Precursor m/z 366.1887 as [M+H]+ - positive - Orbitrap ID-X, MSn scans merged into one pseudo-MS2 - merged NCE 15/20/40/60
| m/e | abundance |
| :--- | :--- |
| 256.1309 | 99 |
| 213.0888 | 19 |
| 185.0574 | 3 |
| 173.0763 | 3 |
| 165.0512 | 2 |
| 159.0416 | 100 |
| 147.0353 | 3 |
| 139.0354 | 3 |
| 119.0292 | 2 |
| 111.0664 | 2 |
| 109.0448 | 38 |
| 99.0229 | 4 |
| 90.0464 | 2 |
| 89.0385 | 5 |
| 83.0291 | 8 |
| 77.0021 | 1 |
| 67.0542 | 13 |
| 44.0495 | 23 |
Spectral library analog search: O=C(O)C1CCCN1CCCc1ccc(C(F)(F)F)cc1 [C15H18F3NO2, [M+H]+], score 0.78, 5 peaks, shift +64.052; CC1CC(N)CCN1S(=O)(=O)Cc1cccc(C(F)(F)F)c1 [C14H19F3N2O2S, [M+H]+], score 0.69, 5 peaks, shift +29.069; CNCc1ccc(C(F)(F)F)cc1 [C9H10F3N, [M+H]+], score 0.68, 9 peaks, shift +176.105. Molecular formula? C18H22F3N5. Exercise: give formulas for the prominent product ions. 256.1309 C14H17F3N+; 159.0416 C8H6F3+; 109.0448 C7H6F+. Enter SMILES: C(C)(NC1CCCC1c1cccc(C(F)(F)F)c1)c1nnnn1C1CC1. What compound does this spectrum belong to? N-[1-(1-cyclopropyl-1H-1,2,3,4-tetrazol-5-yl)ethyl]-2-[3-(trifluoromethyl)phenyl]cyclopentan-1-amine.
